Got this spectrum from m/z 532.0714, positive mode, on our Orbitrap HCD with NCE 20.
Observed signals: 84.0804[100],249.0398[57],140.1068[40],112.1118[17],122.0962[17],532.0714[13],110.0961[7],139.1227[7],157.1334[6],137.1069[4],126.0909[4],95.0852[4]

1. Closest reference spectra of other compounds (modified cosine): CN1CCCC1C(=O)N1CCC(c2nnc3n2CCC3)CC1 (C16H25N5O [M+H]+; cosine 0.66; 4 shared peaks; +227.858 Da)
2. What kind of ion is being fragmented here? [M+H]+
3. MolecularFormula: C21H21F3IN3O2
4. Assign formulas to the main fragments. 249.0398 C13H6F3NO+, 140.1068 C8H14NO+, 122.0962 C8H12N+, 112.1118 C7H14N+, 84.0804 C5H10N+
5. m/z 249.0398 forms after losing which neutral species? C8H16IN2O
6. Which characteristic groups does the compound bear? amide, alcohol, secondary amine, aniline nitrogen, benzene ring, piperidine, aryl fluoride
7. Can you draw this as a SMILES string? OC1(C2CCCCN2)CN(C(=O)c2ccc(F)c(F)c2Nc2ccc(I)cc2F)C1
8. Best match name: Cobimetinib
